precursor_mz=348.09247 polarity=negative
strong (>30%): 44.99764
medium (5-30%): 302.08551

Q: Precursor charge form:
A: [M+HCOO]-
Q: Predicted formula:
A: C16H17NO3S
Q: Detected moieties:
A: amide, alcohol, benzene ring, thiophene
Q: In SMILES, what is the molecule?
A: O=C(Cc1ccsc1)NCC(O)c1ccc2c(c1)CCO2
Q: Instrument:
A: Orbitrap ID-X
Q: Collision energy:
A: NCE 15
